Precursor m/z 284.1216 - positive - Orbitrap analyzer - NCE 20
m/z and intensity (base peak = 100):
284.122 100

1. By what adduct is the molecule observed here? [M]+
2. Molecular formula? C16H18N3S+
